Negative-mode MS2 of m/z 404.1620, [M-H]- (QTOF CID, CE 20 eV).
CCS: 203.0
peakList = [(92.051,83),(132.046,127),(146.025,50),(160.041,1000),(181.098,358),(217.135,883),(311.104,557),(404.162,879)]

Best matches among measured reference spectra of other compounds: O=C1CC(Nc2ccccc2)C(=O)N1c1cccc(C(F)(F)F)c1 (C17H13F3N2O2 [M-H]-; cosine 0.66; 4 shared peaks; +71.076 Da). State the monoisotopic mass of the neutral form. 405.1689. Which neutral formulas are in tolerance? C16H23N9O2S (-0.7 ppm), C23H23N3O4 (+1.0 ppm), C14H26F3N3O7 (-7.4 ppm), C11H29FN7O4PS (-7.6 ppm); 119 CHNOPSFCl formulas within 10 ppm. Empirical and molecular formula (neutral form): C23H23N3O4. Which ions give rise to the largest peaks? 311.104 C17H15N2O4-; 217.135 C13H17N2O-; 160.041 C9H6NO2-. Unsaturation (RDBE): 14. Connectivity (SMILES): C1CC1N(C(=O)CN1C(=O)c2ccccc2C1=O)C(C)(C)C(=O)Nc1ccccc1.
